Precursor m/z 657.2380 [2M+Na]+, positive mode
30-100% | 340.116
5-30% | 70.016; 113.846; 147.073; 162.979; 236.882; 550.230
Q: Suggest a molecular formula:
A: C15H18F3NO3
Q: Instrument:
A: Bruker timsTOF Pro 2
Q: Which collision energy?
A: 40 eV
Q: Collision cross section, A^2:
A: 294.5
